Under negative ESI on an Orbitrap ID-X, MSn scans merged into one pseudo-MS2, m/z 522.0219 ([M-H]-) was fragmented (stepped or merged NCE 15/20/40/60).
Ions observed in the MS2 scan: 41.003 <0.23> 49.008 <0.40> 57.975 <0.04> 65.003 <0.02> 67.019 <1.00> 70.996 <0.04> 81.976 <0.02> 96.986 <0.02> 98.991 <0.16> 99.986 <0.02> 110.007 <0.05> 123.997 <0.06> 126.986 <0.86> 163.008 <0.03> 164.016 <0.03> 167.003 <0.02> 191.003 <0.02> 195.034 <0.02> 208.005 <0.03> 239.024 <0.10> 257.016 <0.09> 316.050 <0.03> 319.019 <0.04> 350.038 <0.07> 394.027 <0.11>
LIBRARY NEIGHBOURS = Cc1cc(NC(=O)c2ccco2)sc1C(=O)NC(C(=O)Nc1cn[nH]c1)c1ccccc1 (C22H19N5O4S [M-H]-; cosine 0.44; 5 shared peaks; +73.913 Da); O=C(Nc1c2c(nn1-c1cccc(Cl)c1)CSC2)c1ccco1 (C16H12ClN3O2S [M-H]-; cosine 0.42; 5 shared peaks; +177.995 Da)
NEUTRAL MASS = 523.0290
FORMULA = C19H17N5O7S3
FRAGMENTS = 126.986 C5H3O2S-; 98.991 C4H3OS-; 67.019 C4H3O-; 49.008 C4H-; 41.003 C2HO-
CLASS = Beta lactams
SMILES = C12SCC(CSC(=O)c3ccco3)=C(C(=O)O)N1C(=O)C2NC(=O)C(=NOC)c1csc(N)n1
NAME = Ceftiofur
